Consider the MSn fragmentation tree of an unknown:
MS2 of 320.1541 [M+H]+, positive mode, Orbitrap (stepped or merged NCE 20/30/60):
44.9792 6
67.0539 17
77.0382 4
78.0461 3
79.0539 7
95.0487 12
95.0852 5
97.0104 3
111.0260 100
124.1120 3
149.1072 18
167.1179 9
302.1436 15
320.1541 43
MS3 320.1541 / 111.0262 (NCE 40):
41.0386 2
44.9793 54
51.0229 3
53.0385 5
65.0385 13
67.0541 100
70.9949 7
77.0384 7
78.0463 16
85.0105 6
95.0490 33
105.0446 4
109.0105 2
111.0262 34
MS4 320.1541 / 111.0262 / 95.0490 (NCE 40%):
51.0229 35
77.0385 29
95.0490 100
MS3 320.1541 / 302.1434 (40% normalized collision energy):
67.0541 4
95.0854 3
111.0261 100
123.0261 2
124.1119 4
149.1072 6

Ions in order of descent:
C15H22N5OS+, minus C9H15N5O gives C6H7S+
C15H22N5OS+, minus H2O gives C15H20N5S+
1. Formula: C15H21N5OS
2. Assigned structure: c1(CCn2nnnc2N2CC3CCC(O)CC3C2)cccs1
